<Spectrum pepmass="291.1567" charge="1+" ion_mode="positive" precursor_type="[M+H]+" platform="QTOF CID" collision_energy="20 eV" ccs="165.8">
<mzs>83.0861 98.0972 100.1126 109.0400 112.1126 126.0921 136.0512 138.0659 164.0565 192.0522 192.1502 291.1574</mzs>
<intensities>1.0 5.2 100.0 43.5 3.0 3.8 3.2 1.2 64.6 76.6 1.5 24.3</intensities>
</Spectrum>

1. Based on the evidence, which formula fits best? C13H18N6O2
2. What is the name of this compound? 7-methyl-3-[2-(3-methylpiperidin-1-yl)-2-oxoethyl]-3H,4H,7H-pyrazolo[3,4-d][1,2,3]triazin-4-one
3. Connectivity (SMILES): CC1CCCN(C(=O)Cn2nnc3c(cnn3C)c2=O)C1
